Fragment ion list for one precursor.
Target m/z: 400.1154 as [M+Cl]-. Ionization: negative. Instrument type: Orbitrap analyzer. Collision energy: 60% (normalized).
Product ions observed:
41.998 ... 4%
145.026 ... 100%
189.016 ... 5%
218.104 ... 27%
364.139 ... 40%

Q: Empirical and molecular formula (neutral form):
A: C17H18F3N5O
Q: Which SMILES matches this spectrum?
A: CN1CCN(c2ncc(NC(=O)c3ccc(C(F)(F)F)cc3)cn2)CC1
